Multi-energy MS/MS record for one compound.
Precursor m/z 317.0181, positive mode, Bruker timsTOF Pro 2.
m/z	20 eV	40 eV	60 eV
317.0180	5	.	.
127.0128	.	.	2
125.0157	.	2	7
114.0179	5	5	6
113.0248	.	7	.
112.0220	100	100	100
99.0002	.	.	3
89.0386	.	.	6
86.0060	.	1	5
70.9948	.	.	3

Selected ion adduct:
[M+H]+
Annotate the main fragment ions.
112.0220 C5H6NS+
Which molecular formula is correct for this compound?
C12H13ClN2O2S2
Can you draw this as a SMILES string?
Cc1cccc(Cl)c1S(=O)(=O)NC(C)c1nccs1
